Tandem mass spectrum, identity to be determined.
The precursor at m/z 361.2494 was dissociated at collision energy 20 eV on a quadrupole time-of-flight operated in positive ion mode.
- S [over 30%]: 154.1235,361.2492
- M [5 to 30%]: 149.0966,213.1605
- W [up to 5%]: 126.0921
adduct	[M+H]+
formula	C21H32N2O3
smiles	COc1ccccc1C(C)(C)NC(=O)CC1(N2CCOCC2)CCCC1
name	N-[2-(2-methoxyphenyl)propan-2-yl]-2-[1-(morpholin-4-yl)cyclopentyl]acetamide
